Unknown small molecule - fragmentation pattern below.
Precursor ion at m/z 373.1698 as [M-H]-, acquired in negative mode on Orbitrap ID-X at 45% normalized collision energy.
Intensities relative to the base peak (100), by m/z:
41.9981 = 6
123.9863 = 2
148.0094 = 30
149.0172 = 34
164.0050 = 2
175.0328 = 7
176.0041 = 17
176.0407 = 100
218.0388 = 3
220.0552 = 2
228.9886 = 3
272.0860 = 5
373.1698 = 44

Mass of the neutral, [M-H]- basis: 373.1698 + 1.0073 = 374.1771 Da
41 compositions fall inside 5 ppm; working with C19H26N4O2S (-1.5 ppm; RDBE 9).
Fragment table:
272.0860 C14H14N3OS-, loss of C5H11NO
176.0041 C8H4N2OS-, loss of C11H21N2O
149.0172 C7H5N2S-, loss of C12H20N2O2
148.0094 C7H4N2S-, loss of C12H21N2O2
41.9981 CNO-, loss of C18H25N3OS; cyanate
The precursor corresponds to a C19H26N4O2S species with structure CC(NC(=O)c1ccc(-c2ccn[nH]2)s1)C1(N2CCOCC2)CCCC1.
Mirror-image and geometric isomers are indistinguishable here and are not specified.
